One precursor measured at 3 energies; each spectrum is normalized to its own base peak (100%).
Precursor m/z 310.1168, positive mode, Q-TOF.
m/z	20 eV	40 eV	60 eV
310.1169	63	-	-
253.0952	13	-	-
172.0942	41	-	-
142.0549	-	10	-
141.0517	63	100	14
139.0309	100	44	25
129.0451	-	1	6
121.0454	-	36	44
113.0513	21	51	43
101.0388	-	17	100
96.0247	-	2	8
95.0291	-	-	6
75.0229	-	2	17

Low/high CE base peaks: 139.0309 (C6H4FN2O+) / 101.0388 (C8H5+).
ADDUCT: [M+H]+
FRAGMENTS: 139.0309 C6H4FN2O+, 113.0513 C5H6FN2+, 101.0388 C8H5+, 75.0229 C6H3+
FORMULA: C15H14F3N3O
SMILES: CC(c1cc(F)ccc1F)N(C)C(=O)Nc1ccncc1F
